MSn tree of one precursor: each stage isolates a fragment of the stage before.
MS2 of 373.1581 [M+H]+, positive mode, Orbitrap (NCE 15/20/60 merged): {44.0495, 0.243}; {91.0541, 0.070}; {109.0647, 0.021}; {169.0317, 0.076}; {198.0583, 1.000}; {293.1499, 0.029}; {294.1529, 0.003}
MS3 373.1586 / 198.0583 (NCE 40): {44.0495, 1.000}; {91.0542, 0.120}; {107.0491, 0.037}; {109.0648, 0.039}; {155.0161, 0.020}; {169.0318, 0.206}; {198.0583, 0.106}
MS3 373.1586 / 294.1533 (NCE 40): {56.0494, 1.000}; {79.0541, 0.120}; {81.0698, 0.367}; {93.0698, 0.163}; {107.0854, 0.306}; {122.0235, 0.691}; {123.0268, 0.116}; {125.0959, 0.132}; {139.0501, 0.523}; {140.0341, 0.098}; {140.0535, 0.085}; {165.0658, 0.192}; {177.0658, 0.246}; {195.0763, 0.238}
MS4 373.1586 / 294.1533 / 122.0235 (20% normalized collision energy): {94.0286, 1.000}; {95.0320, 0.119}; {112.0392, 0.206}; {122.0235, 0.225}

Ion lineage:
C20H25N2O3S+, minus C11H13NO gives C9H12NO2S+
1. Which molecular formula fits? C20H24N2O3S
2. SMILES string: CC(CCc1ccccc1)NC(=O)N1CCS(=O)(=O)c2ccccc2C1
